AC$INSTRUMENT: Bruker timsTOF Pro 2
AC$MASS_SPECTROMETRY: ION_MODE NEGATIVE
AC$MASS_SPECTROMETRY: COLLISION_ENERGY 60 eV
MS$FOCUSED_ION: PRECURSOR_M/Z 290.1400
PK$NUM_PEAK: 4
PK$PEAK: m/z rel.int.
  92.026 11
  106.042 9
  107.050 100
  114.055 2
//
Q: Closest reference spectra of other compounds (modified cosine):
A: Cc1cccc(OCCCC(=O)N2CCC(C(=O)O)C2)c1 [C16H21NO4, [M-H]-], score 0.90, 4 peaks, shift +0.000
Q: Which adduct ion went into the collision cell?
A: [M-H]-
Q: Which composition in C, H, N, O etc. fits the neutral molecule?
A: C16H21NO4
Q: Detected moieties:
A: carboxylic acid; amide; benzene ring; pyrrolidine
Q: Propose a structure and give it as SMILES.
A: CCC(Oc1cccc(C)c1)C(=O)N1CCCC1C(=O)O
